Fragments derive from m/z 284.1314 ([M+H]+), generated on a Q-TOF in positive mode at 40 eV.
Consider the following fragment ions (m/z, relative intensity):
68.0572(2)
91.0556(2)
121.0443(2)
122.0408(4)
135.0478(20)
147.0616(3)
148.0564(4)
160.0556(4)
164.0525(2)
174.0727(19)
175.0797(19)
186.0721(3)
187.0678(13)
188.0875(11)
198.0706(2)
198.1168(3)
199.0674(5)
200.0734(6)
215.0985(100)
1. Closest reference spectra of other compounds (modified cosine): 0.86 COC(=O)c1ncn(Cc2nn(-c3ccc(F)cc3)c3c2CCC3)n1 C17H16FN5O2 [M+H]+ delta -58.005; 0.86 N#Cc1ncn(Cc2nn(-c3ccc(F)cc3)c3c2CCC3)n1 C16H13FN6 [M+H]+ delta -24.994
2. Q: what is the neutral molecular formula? C15H14FN5
3. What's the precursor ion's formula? C15H15FN5+
4. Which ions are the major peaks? 215.0985 C13H12FN2+, 200.0734 C12H9FN2+, 199.0674 C12H8FN2+, 187.0678 C11H8FN2+, 186.0721 C12H9FN+
5. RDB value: 11
6. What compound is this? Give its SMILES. Fc1ccc(-n2nc(Cn3ccnn3)c3c2CCC3)cc1
7. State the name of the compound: 1-{[1-(4-fluorophenyl)-1H,4H,5H,6H-cyclopenta[c]pyrazol-3-yl]methyl}-1H-1,2,3-triazole
